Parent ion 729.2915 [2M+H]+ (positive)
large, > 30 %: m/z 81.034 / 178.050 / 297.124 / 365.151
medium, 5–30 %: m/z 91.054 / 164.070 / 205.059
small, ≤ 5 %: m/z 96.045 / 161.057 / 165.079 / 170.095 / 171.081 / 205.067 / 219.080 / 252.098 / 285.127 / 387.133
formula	C21H20N2O4
precursor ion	C42H41N4O8+
fragments	365.151 C21H21N2O4+, 297.124 C17H17N2O3+, 178.050 C9H8NO3+
smiles	NC(=O)COc1cccc(C(=O)N(Cc2ccccc2)Cc2ccco2)c1
instrument	Bruker timsTOF Pro 2
collision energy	40 eV
ccs	261.0
